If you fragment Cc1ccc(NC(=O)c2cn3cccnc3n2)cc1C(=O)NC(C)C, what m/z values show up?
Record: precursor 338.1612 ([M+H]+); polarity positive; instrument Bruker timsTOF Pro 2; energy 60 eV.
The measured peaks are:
mz,intensity
91.030,149
118.041,469
146.036,999
196.087,67
208.077,176
223.098,89
CCS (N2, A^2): 180.3
